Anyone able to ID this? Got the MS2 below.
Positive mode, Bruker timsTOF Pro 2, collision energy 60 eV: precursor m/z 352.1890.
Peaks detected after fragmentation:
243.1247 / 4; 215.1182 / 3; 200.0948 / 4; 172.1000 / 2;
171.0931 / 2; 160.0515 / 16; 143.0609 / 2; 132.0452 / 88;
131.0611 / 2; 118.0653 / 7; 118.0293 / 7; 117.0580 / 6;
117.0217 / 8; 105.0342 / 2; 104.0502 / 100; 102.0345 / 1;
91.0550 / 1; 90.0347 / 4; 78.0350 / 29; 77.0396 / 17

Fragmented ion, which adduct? [M+H]+
What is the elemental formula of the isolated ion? C18H22N7O+
Fragment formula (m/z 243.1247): C13H15N4O+
The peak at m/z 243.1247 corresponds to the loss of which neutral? C5H7N3
Characteristic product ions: 77.0396 = phenyl
Molecular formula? C18H21N7O
In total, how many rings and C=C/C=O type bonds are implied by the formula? 12
Functional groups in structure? amide; benzene ring; pyrrolidine
Report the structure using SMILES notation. Cn1nnc2ccc(C(=O)N3CCCC3Cn3cc(C4CC4)nn3)cc21
Title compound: 6-[(2S)-2-[(4-cyclopropyl-1H-1,2,3-triazol-1-yl)methyl]pyrrolidine-1-carbonyl]-1-methyl-1H-1,2,3-benzotriazole
